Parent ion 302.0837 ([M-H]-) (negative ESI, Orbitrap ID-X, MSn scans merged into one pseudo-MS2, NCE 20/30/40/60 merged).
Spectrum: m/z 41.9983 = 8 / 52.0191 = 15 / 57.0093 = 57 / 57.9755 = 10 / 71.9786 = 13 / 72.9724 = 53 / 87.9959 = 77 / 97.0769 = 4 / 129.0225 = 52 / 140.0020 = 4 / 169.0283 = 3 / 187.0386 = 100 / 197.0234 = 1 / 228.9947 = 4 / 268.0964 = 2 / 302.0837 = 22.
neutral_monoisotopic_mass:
303.0921
Write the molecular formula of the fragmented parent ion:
C11H17ClN5OS-
Exercise: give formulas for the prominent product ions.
187.0386 C6H8ClN4O-, 129.0225 C5H6ClN2-, 57.0093 CHN2O-
Any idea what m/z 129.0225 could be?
C5H6ClN2-
What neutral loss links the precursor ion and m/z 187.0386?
C5H9NS
Characteristic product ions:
41.9983 = cyanate
Molecular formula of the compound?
C11H18ClN5OS
Anyone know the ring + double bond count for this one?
5
Which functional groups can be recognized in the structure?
amide, pyrazole, aryl chloride
Structure, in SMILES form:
CCCCNC(=S)NNC(=O)c1c(Cl)c(C)nn1C
Substance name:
N-butyl-2-[(4-chloro-1,3-dimethyl-1H-pyrazol-5-yl)carbonyl]hydrazinecarbothioamide
